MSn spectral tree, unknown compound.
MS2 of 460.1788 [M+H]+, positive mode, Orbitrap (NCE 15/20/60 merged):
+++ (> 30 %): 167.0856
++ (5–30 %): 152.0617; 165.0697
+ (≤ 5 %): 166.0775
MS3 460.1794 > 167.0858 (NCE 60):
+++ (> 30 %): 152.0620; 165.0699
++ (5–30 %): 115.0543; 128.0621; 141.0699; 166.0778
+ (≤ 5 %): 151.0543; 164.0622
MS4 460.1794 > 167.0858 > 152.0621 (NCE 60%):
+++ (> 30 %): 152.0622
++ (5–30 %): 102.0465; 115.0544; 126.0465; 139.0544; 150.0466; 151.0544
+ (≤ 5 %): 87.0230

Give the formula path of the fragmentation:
C27H27ClN3O2+ -(C14H16ClN3O2)-> C13H11+ -(CH3)-> C12H8+
What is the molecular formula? C27H26ClN3O2. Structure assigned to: 1-(2-chlorophenyl)-3-[4-(diphenylmethyl)piperazin-1-yl]pyrrolidine-2,5-dione. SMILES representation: O=C1CC(N2CCN(C(c3ccccc3)c3ccccc3)CC2)C(=O)N1c1ccccc1Cl.
